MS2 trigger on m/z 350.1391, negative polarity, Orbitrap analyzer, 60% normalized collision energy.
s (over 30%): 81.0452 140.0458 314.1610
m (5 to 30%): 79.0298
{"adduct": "[M+Cl]-", "formula": "C16H21N5O2", "fragments": "314.1610 C16H20N5O2-, 81.0452 C4H5N2-, 79.0298 C4H3N2-", "rdbe": "9", "smiles": "c1(=O)cc(N2C3CCC2CC(n2cc(C)cn2)C3)[nH]c(=O)n1C"}
